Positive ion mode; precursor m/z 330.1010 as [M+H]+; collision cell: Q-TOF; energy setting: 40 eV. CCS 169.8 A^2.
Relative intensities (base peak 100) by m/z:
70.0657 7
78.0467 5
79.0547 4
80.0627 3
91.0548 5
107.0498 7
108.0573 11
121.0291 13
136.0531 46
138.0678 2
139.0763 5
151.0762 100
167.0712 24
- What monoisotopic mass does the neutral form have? 329.0933
- Ion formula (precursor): C14H20NO6S+
- Assign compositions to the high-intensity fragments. 151.0762 C9H11O2+, 136.0531 C8H8O2+, 108.0573 C7H8O+
- m/z 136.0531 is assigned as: C8H8O2+
- Mass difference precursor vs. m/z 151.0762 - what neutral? C5H9NO4S
- What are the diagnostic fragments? 70.0657 = pyrrolinium (proline/pyrrolidine immonium)
- Elemental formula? C14H19NO6S
- Total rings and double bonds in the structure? 6
- Structural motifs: carboxylic acid; methoxy; sulfonamide; benzene ring; pyrrolidine
- Inferred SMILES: COc1cc(C)c(S(=O)(=O)N2CCCC2C(=O)O)cc1OC
- Proposed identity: 1-(4,5-dimethoxy-2-methylbenzenesulfonyl)pyrrolidine-2-carboxylic acid
